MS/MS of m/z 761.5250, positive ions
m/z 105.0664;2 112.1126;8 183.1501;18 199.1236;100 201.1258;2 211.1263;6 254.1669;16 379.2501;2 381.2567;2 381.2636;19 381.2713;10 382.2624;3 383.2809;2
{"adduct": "[2M+H]+", "formula": "C23H32N4O", "fragments": "381.2636 C23H33N4O+; 199.1236 C13H15N2+; 183.1501 C10H19N2O+", "name": "N-cyclohexyl-2-[1-(2-phenylethyl)-1H,4H,5H,6H,7H-imidazo[4,5-c]pyridin-5-yl]propanamide", "smiles": "CC(C(=O)NC1CCCCC1)N1CCc2c(ncn2CCc2ccccc2)C1", "instrument": "Bruker timsTOF Pro 2", "collision_energy": "60 eV", "ccs": "281.2"}
